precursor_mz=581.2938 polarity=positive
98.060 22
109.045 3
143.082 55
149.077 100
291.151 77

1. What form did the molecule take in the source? [2M+H]+
2. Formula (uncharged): C16H19FN2O2
3. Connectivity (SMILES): O=C1CCCC(C(=O)NC2CCCc3cc(F)ccc32)N1
4. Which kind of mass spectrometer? Bruker timsTOF Pro 2
5. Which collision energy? stepped 20/40/60 eV
6. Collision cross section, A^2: 229.7
